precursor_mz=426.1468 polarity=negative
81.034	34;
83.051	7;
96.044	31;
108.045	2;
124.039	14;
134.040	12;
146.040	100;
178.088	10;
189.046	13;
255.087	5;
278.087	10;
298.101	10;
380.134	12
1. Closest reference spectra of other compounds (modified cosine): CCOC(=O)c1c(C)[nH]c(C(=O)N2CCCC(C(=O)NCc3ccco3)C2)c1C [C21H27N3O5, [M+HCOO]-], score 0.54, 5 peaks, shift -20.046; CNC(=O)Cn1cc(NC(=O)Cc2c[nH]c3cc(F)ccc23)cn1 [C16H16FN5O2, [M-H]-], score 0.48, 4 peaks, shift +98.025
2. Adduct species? [M+HCOO]-
3. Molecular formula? C21H20FN3O3
4. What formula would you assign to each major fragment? 146.040 C9H5FN-; 96.044 C5H6NO-; 81.034 C5H5O-
5. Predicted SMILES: Cc1occc1C(=O)NC1CCN(C(=O)c2cnc3ccc(F)cc3c2)CC1
6. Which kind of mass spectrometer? Bruker timsTOF Pro 2
7. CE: 60 eV
8. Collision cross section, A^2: 203.1
